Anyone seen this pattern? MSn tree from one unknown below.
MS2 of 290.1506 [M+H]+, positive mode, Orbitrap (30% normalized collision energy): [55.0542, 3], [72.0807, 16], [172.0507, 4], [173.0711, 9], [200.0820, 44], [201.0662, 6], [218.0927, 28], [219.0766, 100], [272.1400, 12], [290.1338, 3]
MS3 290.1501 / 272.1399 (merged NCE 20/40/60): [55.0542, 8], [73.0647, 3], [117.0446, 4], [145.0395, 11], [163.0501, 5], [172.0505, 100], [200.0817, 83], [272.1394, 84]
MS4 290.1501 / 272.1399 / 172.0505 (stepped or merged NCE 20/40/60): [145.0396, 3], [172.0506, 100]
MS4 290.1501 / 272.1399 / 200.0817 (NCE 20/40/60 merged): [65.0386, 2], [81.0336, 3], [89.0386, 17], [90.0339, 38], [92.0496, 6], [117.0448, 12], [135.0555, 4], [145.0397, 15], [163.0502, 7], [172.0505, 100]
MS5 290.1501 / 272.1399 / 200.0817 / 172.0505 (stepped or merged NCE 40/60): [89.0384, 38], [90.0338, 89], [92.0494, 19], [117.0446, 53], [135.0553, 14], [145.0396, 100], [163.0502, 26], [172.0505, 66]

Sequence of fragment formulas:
C15H20N3O3+, minus H2O gives C15H18N3O2+, minus C6H12O gives C9H6N3O+
C15H20N3O3+, minus H2O gives C15H18N3O2+, minus C4H8O gives C11H10N3O+, minus C2H4 gives C9H6N3O+
Predicted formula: C15H19N3O3
So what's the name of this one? 1-ethyl-N-(1-hydroxy-2-methylpropan-2-yl)-4-oxo-1,4-dihydrocinnoline-3-carboxamide
Structure, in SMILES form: CCn1nc(C(=O)NC(C)(C)CO)c(=O)c2ccccc21
